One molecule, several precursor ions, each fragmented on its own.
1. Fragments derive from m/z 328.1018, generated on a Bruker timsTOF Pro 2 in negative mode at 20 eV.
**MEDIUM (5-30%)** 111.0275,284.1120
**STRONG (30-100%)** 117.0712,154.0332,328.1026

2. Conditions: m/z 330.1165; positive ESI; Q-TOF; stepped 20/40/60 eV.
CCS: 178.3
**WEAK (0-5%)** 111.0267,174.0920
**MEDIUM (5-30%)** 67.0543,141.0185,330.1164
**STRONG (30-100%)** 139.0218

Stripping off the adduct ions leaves 329.1091 from 328.1018 as [M-H]-, 329.1092 from 330.1165 as [M+H]+.
1. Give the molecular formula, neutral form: C18H19NO3S
2. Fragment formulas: from the [M-H]- precursor, 284.1120 C17H18NOS-; 154.0332 C7H8NOS-; 117.0712 C9H9-; 111.0275 C6H7S-
3. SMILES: Cc1cc(C(=O)N2CC(C(=O)O)C(c3ccccc3)C2)sc1C
